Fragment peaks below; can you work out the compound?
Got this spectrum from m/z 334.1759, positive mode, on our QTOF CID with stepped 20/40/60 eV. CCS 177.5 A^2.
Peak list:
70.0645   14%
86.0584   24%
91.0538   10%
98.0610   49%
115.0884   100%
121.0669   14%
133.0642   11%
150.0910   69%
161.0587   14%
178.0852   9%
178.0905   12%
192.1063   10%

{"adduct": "[M+H]+", "formula": "C17H23N3O4", "smiles": "COc1cccc(CC(NC(C)=O)C(=O)N2CCC(C(N)=O)C2)c1"}
